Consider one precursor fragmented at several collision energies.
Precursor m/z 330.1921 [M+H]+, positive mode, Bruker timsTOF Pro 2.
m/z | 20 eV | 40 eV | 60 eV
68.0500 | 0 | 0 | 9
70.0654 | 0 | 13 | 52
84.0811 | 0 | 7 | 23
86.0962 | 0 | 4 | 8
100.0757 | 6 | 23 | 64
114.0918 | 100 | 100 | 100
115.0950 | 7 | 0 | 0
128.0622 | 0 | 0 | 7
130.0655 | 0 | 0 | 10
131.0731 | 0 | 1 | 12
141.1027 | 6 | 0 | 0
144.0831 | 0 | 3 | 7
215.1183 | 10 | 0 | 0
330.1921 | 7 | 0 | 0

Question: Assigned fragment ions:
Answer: 131.0731 C9H9N+, 114.0918 C6H12NO+, 100.0757 C5H10NO+, 84.0811 C5H10N+, 70.0654 C4H8N+
Question: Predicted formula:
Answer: C17H23N5O2
Question: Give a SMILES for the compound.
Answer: Cc1cccc(C)c1NC(=O)c1cn(CCN2CCOCC2)nn1
